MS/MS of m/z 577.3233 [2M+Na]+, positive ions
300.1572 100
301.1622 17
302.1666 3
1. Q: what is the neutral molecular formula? C16H23NO3
2. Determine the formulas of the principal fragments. 300.1572 C16H23NNaO3+
3. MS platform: Bruker timsTOF Pro 2
4. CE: 20/40/60 eV combined
5. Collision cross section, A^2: 231.4
